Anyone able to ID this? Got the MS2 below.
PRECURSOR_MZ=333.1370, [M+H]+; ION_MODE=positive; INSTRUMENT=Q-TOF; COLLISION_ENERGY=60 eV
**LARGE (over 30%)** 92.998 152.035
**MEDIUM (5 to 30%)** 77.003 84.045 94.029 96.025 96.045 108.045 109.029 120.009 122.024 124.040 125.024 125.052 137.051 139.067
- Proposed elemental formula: C16H17FN4O3
- Structural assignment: COc1cc(=O)[nH]cc1C(=O)N1CCN(c2cncc(F)c2)CC1
